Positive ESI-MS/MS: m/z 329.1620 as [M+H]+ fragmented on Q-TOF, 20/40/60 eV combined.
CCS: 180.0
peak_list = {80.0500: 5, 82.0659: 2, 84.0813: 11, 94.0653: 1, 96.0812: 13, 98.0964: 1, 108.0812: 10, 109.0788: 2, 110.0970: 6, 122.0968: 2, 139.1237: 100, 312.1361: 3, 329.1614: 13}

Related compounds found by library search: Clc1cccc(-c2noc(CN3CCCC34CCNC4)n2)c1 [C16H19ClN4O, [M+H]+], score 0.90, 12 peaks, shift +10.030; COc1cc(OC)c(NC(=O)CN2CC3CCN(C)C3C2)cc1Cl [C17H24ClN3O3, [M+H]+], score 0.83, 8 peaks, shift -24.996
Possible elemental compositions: C17H20N4O3 (+3.6 ppm), C17H28O2S2 (+5.0 ppm), C15H30Cl2O3 (-7.5 ppm), C10H17FN10O2 (+8.3 ppm), C10H25FN6OS2 (+9.7 ppm); 42 CHNOPSFCl formulas within 10 ppm
Composition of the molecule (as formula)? C17H20N4O3
Annotate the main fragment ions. 312.1361 C17H18N3O3+, 139.1237 C8H15N2+, 110.0970 C7H12N+, 108.0812 C7H10N+, 96.0812 C6H10N+, 84.0813 C5H10N+, 80.0500 C5H6N+
NEUTRAL_LOSSES: H3N (ammonia) to 312.1361
Compute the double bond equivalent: 10
Tentative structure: c1cc2c(cc1-c1noc(CN3CCCC34CCNC4)n1)OCO2
